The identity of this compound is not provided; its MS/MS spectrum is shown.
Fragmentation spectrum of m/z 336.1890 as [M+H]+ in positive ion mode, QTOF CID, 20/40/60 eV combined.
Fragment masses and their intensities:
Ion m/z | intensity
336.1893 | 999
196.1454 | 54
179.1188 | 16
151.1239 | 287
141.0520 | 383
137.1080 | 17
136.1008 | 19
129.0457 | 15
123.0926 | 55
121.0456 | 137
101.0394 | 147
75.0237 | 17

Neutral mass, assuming [M+H]+: 336.1890 - 1.0073 = 335.1817 Da.
Elemental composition C18H23F2N3O (+2.4 ppm, RDBE 8), picked from 25 formulas within 10 ppm.
With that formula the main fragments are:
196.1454 C10H18N3O+, loss of C8H6F2
141.0520 C8H7F2+, loss of C10H17N3O
Structural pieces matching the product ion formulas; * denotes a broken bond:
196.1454 *NC(=O)Cc1c(CC)nn(C)c1CC
141.0520 *C(C)c1ccc(F)cc1F
This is 2-(3,5-diethyl-1-methyl-1H-pyrazol-4-yl)-N-[1-(2,4-difluorophenyl)ethyl]acetamide (C18H23F2N3O): CCc1nn(C)c(CC)c1CC(=O)NC(C)c1ccc(F)cc1F
Record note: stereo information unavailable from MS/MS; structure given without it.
